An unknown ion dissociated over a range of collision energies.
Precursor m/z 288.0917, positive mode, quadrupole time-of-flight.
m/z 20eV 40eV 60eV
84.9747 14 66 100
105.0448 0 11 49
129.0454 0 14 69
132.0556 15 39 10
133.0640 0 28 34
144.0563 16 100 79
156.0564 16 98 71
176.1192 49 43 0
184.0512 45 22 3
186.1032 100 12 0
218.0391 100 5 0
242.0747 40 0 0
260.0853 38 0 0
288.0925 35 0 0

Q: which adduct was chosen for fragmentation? [M+H]+. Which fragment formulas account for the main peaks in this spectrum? 218.0391 C10H8N3OS+, 186.1032 C11H12N3+, 184.0512 C10H6N3O+, 176.1192 C10H14N3+, 156.0564 C9H6N3+, 144.0563 C8H6N3+, 132.0556 C7H6N3+, 129.0454 C8H5N2+. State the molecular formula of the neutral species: C13H13N5OS. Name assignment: N-[5-cyano-2-(propylamino)phenyl]-1,2,3-thiadiazole-4-carboxamide. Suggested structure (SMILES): C(=O)(Nc1cc(C#N)ccc1NCCC)c1csnn1.
